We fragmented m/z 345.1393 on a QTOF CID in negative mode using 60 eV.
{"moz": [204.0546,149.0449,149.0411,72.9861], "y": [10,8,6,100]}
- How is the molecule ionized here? [M-H]-
- Which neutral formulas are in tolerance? C17H22N4O2S (+0.7 ppm), C11H24F2N4O4S (-5.9 ppm), C19H20F2N2O2 (-7.8 ppm), C20H24FO2P (-9.3 ppm); 68 CHNOPSFCl formulas within 10 ppm
- Provide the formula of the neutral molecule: C17H22N4O2S
- SMILES: Cc1cc(C)cc(-c2nnc(NC(=O)NCC3CCC(O)C3)s2)c1
